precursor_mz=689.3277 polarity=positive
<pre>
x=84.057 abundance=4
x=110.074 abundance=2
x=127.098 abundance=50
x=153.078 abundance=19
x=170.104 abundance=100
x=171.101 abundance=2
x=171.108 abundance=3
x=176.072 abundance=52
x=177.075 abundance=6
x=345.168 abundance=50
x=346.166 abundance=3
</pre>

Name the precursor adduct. [2M+H]+
Formula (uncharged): C16H20N6O3
Peak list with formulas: 345.168 C16H21N6O3+; 176.072 C10H10NO2+; 170.104 C6H12N5O+; 153.078 C6H9N4O+; 127.098 C5H11N4+; 84.057 C3H6N3+
What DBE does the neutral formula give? 10
Putative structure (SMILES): CC(NC(=O)NC(C)c1nncn1C)c1ccc2c(c1)NC(=O)CO2
MS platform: Bruker timsTOF Pro 2
Collision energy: 40 eV
CCS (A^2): 239.1
